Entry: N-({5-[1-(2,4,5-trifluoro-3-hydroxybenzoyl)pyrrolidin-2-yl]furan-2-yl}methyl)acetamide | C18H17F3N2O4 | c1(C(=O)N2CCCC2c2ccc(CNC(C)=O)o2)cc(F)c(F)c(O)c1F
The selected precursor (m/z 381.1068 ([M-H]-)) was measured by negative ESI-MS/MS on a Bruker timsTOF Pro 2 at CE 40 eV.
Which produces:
strong (>30%): 127.000 381.107 147.007
medium (5-30%): 339.095 183.013 145.998 262.068 233.093
